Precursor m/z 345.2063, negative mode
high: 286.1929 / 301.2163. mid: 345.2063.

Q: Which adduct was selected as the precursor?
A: [M-H]-
Q: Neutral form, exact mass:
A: 346.2144
Q: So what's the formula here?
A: C21H30O4
Q: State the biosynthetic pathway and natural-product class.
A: Terpenoids > Diterpenoids > Abietane diterpenoids
Q: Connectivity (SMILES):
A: COc1c(C(C)C)cc2c(c1O)C1(C(=O)O)CCCC(C)(C)C1CC2
Q: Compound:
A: 12-O-Methylcarnosic acid
Q: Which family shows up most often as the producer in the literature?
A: Lamiaceae
Q: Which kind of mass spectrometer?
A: Orbitrap ID-X
Q: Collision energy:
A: NCE 30%
